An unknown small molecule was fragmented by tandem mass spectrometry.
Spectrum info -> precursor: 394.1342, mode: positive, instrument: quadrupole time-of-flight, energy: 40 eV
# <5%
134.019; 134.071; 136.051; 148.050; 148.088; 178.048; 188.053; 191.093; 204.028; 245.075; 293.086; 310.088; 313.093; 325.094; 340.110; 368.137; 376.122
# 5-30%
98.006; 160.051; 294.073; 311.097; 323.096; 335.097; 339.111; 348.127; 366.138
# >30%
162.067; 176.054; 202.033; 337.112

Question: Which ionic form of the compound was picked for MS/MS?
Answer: [M+H]+
Question: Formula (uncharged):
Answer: C20H19N5O2S
Question: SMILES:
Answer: O=C1CN(c2ccc(NC(=O)c3csc(Cc4ccccc4)n3)cn2)CCN1
